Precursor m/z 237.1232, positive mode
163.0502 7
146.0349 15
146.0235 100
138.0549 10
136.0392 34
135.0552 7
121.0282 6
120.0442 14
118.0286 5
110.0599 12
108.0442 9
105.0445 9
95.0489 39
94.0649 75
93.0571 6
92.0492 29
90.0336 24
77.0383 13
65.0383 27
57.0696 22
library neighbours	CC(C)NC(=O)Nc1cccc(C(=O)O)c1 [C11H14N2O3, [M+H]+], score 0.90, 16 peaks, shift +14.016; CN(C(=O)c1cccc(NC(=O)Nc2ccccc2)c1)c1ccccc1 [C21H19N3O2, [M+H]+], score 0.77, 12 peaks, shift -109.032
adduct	[M+H]+
formula	C12H16N2O3
fragments	146.0235 C8H4NO2+, 136.0392 C7H6NO2+, 95.0489 C6H7O+, 94.0649 C6H8N+, 92.0492 C6H6N+
diagnostic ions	77.0383 = phenyl; 57.0696 = butyl cation
smiles	CC(C)(C)NC(=O)Nc1cccc(C(=O)O)c1
instrument	Orbitrap ID-X
collision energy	60% (normalized)
